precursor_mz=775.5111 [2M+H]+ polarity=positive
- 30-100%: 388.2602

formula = C22H33N3O3
instrument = Bruker timsTOF Pro 2
collision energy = 20 eV
ccs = 281.9
